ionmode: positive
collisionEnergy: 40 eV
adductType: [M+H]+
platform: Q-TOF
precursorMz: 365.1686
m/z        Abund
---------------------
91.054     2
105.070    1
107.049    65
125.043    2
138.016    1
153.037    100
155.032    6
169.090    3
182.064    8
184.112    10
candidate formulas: C14H26ClFN6S (+0.3 ppm), C22H24N2OS (+1.1 ppm), C13H24F4N2O5 (-2.2 ppm); 73 CHNOPSFCl formulas within 10 ppm
formula: C22H24N2OS
groups: tertiary amine, benzene ring, indole
smiles: C1(c2c(C)[nH]c3ccccc23)=CCN(Cc2ccc(S(C)=O)cc2)CC1
name: 3-{1-[(4-methanesulfinylphenyl)methyl]-1,2,3,6-tetrahydropyridin-4-yl}-2-methyl-1H-indole
